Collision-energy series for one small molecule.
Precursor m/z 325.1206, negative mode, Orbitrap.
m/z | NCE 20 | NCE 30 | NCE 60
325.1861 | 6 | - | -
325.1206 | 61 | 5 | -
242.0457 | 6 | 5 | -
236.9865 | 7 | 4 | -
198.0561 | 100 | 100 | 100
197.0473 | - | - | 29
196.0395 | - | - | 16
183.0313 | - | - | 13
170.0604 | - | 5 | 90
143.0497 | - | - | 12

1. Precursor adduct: [M-H]-
2. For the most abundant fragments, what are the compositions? 198.0561 C12H8NO2-, 197.0473 C12H7NO2-, 196.0395 C12H6NO2-, 183.0313 C11H5NO2-, 170.0604 C11H8NO-
3. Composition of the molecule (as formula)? C18H18N2O4
4. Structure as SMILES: c1(=O)oc2ccccc2c2c1cc(C(=O)NCC1CCCO1)n2C
5. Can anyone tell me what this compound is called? 1-METHYL-4-OXO-N-[(OXOLAN-2-YL)METHYL]-1H,4H-CHROMENO[4,3-B]PYRROLE-2-CARBOXAMIDE
